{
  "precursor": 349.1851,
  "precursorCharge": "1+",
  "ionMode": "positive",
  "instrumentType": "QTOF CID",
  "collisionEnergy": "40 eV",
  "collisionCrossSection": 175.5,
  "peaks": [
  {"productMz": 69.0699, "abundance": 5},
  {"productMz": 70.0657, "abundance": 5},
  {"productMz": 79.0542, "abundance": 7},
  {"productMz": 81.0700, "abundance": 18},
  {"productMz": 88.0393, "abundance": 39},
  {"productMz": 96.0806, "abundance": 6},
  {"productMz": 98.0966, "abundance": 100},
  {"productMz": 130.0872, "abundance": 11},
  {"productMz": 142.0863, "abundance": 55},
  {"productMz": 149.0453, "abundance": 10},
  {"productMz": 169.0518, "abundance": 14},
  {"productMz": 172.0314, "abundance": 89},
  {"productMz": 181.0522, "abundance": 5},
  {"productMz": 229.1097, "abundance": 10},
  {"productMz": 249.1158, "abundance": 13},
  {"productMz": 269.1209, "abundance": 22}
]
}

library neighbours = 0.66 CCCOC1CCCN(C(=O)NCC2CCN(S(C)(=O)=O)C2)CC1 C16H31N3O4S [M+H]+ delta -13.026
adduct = [M+H]+
candidate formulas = C15H23F3N4O2 (+1.5 ppm), C18H30F2S2 (+6.1 ppm), C17H26F2O5 (+8.6 ppm); 43 CHNOPSFCl formulas within 10 ppm
formula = C15H23F3N4O2
precursor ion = C15H24F3N4O2+
smiles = CCCOC1CCCN(C(=O)Nc2cn(C)nc2C(F)(F)F)CC1
